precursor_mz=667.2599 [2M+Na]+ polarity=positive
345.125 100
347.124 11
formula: C16H22N2O3S
instrument: Bruker timsTOF Pro 2
collision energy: 40 eV
ccs: 244.0
